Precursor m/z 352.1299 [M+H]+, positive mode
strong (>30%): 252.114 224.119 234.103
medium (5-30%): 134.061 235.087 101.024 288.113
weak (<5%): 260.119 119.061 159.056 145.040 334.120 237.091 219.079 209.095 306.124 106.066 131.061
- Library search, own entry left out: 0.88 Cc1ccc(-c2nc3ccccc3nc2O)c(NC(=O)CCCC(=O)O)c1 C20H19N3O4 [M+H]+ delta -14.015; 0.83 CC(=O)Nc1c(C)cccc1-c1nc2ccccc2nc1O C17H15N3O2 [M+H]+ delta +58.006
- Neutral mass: 351.1219
- Proposed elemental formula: C19H17N3O4
- Interpreted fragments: 252.114 C15H14N3O+; 235.087 C15H11N2O+; 234.103 C15H12N3+; 224.119 C14H14N3+; 134.061 C8H8NO+
- Molecular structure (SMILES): c1(-c2ccc(C)cc2NC(=O)CCC(=O)O)nc2ccccc2nc1O
- Instrument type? Bruker timsTOF Pro 2
- Energy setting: 40 eV
- Collision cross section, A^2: 179.0
